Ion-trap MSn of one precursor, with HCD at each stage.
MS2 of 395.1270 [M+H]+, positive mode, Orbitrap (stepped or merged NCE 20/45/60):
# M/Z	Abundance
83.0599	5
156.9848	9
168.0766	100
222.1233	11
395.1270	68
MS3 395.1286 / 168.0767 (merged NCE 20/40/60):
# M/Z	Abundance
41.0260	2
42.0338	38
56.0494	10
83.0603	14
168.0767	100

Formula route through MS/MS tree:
C18H21ClFN4O3+, minus C11H11ClFNO gives C7H10N3O2+
- Give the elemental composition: C18H20ClFN4O3
- Predicted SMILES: N(C(=O)c1cc(F)cc(Cl)c1)C1CCN(c2cn(C)c(=O)n(C)c2=O)CC1
